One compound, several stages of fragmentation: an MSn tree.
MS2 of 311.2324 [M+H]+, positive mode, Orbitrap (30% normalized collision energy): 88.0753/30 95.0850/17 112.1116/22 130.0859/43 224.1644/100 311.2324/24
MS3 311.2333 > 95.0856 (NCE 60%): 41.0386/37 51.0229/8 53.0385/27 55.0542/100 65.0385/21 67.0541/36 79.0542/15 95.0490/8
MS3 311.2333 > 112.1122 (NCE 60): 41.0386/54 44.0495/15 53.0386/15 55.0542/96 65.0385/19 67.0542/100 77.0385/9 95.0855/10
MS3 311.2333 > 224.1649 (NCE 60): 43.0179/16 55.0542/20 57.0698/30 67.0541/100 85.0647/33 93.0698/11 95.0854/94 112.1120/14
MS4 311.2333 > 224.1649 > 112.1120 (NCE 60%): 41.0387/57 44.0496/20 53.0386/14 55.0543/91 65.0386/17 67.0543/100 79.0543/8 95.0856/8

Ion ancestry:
C17H31N2O3+ -(C10H20N2O3)-> C7H11+
C17H31N2O3+ -(C10H17NO3)-> C7H14N+
C17H31N2O3+ -(C4H9NO)-> C13H22NO2+ -(C6H8O2)-> C7H14N+
What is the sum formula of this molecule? C17H30N2O3
Q: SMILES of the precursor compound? O=C(NCC1(N2CCOCC2)CCCCC1)C1CCCOC1
